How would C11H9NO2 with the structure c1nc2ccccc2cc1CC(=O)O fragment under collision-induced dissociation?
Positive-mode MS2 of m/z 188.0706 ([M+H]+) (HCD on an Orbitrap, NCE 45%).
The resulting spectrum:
strong (>30%): 143.073 [C10H9N+] 188.070 [C11H10NO2+]
medium (5-30%): 142.065 [C10H8N+] 160.075 [C10H10NO+] 170.060 [C11H8NO+]
weak (<5%): 115.054 132.080 144.080 [C10H10N+]
